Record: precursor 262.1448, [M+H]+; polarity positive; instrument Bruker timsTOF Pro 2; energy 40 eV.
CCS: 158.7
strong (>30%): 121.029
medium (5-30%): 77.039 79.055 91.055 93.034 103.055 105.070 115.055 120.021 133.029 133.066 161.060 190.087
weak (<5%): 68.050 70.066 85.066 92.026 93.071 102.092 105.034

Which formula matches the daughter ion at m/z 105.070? C8H9+
Peaks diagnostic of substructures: 77.039 = phenyl
Which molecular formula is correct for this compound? C15H19NO3
Substructure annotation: amide, methoxy, benzene ring
Translate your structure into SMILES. C=CCOc1ccccc1C(=O)N1CC(COC)C1
